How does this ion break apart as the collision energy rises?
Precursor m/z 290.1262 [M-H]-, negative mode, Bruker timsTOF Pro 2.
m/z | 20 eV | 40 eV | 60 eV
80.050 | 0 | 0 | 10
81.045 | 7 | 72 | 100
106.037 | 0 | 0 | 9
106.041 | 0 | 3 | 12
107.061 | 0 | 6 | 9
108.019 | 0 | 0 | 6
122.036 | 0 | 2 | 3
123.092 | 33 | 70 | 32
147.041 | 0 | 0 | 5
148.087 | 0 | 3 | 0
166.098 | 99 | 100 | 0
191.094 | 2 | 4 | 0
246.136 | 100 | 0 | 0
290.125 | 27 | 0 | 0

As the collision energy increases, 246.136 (C12H16N5O-) gives way to 81.045 (C4H5N2-) as the dominant ion.
FRAGMENTS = 246.136 C12H16N5O-, 166.098 C8H12N3O-, 123.092 C7H11N2-, 106.041 C5H4N3-, 81.045 C4H5N2-
FORMULA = C13H17N5O3
SMILES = Cc1c(C(=O)Nc2ccn(CC(=O)O)n2)cnn1C(C)C
